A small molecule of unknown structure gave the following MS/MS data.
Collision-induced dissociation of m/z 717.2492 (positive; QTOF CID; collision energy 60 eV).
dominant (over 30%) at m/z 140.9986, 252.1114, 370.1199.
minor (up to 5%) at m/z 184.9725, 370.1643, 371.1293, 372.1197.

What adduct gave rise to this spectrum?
[2M+Na]+
Ion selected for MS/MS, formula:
C34H42N6NaO6S2+
Provide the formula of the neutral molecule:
C17H21N3O3S
Determine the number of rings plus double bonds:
9
Assigned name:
N-[1-(1,1-dioxo-1lambda6-thiolan-3-yl)-1H-pyrazol-5-yl]-3-(3-methylphenyl)propanamide
Putative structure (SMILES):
Cc1cccc(CCC(=O)Nc2ccnn2C2CCS(=O)(=O)C2)c1
